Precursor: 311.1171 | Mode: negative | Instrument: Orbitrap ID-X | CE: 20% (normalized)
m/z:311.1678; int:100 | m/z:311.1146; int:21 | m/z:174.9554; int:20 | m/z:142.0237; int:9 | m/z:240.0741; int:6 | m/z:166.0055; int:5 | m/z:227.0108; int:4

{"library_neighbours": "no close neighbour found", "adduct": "[M-H]-", "formula": "C15H21ClN2O3"}
